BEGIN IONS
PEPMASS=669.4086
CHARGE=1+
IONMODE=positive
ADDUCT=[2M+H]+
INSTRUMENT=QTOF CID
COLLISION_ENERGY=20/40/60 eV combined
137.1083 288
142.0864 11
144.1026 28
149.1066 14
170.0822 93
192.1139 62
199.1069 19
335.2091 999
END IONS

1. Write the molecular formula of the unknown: C17H26N4O3
2. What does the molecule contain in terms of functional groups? carboxylic acid, urea, piperidine, pyrazole
3. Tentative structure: CC1CC(C(=O)O)CN(C(=O)NCc2c(C3CCC3)cnn2C)C1
